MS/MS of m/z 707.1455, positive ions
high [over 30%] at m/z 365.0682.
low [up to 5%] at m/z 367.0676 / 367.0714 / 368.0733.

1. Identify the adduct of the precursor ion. [2M+Na]+
2. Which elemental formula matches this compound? C16H14N4O3S
3. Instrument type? Bruker timsTOF Pro 2
4. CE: 20/40/60 eV combined
5. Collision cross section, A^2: 273.0
